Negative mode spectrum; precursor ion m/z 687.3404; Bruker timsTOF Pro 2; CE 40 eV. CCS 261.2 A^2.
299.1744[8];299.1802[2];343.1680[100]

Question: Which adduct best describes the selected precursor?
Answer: [2M-H]-
Question: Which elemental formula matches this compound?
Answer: C19H24N2O4
Question: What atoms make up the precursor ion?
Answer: C38H47N4O8-
Question: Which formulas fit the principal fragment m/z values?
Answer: 343.1680 C19H23N2O4-
Question: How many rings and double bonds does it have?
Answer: 9
